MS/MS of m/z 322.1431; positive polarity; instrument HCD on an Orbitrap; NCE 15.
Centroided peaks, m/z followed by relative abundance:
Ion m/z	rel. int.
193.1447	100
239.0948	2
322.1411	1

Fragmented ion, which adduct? [M+H]+
Neutral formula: C15H20ClN5O
Structure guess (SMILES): Cn1ncnc1CN1CCC(COc2ccncc2Cl)CC1
So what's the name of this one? 3-chloro-4-({1-[(1-methyl-1H-1,2,4-triazol-5-yl)methyl]piperidin-4-yl}methoxy)pyridine
